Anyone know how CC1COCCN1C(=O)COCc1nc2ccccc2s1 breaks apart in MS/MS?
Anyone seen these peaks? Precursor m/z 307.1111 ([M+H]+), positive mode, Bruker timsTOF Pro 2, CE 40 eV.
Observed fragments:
- high: 148.022 [C8H6NS+]
- mid: 104.050 150.019
CCS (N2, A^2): 170.2
